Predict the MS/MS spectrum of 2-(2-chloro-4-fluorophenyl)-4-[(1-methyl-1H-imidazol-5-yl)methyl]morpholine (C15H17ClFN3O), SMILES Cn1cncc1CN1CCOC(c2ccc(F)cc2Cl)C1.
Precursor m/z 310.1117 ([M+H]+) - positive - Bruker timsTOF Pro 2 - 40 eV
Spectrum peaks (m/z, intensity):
- HIGH (> 30 %): 83.061 95.061 143.007 162.072 198.049 228.060
- MID (5–30 %): 121.046 135.049 135.061 136.057 148.057 157.023 163.080 169.023
CCS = 173.1
